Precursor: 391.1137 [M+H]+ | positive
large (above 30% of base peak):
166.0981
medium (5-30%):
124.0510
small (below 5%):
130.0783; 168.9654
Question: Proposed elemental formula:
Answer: C18H23BrN4O
Question: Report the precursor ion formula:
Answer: C18H24BrN4O+
Question: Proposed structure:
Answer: CCCc1cc(NC(=O)N2CC(Cc3ccccc3Br)C2)n(C)n1
Question: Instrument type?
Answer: Bruker timsTOF Pro 2
Question: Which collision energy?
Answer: 40 eV
Question: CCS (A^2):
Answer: 193.6
